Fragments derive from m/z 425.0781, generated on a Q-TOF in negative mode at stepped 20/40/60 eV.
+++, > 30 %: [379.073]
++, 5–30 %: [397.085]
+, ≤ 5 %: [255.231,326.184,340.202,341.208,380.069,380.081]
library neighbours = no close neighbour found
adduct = [M+HCOO]-
neutral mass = 380.0807
formula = C17H18Cl2N4O2
fragments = 380.081 C17H18Cl2N4O2-; 379.073 C17H17Cl2N4O2-
name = N-[1-(2,4-dichlorophenyl)piperidin-3-yl]-2H,3H-pyrazolo[3,2-b][1,3]oxazole-6-carboxamide
smiles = C1Cn2nc(C(=O)NC3CCCN(c4ccc(Cl)cc4Cl)C3)cc2O1
